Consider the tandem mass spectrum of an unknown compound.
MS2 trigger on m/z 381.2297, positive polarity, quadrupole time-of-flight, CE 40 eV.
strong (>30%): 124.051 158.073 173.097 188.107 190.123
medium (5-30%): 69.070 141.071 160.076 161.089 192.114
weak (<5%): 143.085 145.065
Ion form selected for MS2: [M+H]+. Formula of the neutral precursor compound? C22H28N4O2. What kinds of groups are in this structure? methoxy; urea; benzene ring; pyrazole. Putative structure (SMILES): COc1ccc2c(c1)C1(CC1)CN(C(=O)Nc1cc(C)n(C(C)C3CC3)n1)C2.
